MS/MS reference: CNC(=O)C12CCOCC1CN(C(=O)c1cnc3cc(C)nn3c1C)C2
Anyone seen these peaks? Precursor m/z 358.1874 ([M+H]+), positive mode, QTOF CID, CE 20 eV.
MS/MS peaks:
strong (>30%): 174.0666 358.1878
medium (5-30%): 167.1185 185.1289
weak (<5%): 126.0916 183.1131 211.1084
CCS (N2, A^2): 189.1
